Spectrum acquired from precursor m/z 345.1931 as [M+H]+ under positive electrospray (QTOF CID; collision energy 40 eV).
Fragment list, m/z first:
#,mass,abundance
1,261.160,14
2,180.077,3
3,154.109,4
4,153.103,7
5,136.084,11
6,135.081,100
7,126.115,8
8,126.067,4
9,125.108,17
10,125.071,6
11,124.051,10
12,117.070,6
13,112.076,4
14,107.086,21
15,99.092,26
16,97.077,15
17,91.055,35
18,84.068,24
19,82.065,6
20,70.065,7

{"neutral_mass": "344.1848", "candidate_formulas": "C13H27F3N4OS (+0.2 ppm), C18H24N4O3 (+2.9 ppm), C14H29FO8 (+3.4 ppm), C12H26F2N4O5 (-3.8 ppm), C13H30FN2O5P (-5.3 ppm); 42 CHNOPSFCl formulas within 10 ppm", "formula": "C18H24N4O3", "smiles": "Cc1cccc(OC(C)C(=O)N2CCN(Cc3noc(C)n3)CC2)c1", "name": "1-{4-[(5-methyl-1,2,4-oxadiazol-3-yl)methyl]piperazin-1-yl}-2-(3-methylphenoxy)propan-1-one"}
